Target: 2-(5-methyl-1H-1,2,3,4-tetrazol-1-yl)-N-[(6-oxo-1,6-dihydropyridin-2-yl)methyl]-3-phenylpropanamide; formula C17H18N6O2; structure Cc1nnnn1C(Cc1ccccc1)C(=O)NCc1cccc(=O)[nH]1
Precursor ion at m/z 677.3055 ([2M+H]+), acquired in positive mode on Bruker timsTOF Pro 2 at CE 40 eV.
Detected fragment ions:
mz	int	label
120.082	100	C8H10N+
130.066	4	C9H8N+
135.056	6	C7H7N2O+
146.060	4	C9H8NO+
164.082	7
177.103	20
187.088	7
237.103	7	C15H13N2O+
252.114	75
263.083	4
280.108	20
296.140	97
311.150	7
339.157	82	C17H19N6O2+
